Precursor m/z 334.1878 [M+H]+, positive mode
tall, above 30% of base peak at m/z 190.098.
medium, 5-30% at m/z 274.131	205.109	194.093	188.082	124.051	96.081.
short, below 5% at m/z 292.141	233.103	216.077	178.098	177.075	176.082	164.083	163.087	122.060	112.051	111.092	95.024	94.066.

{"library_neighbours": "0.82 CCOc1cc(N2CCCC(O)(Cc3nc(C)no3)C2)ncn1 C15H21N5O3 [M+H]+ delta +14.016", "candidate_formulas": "C16H23N5O3 (+1.3 ppm), C15H27NO7 (+5.3 ppm), C10H25F2N5O5 (-5.6 ppm), C16H26ClF2N3 (+6.6 ppm); 22 CHNOPSFCl formulas within 10 ppm", "formula": "C16H23N5O3", "precursor_ion": "C16H24N5O3+", "fragments": "274.131 C13H16N5O2+, 194.093 C9H12N3O2+, 190.098 C10H12N3O+, 188.082 C10H10N3O+, 178.098 C9H12N3O+, 124.051 C5H6N3O+, 122.060 C7H8NO+, 96.081 C6H10N+", "smiles": "C1(O)(Cc2nc(C)no2)CCCN(c2cc(OC(C)C)ncn2)C1", "name": "3-[(3-methyl-1,2,4-oxadiazol-5-yl)methyl]-1-[6-(propan-2-yloxy)pyrimidin-4-yl]piperidin-3-ol", "instrument": "Bruker timsTOF Pro 2", "collision_energy": "40 eV", "ccs": "178.1"}
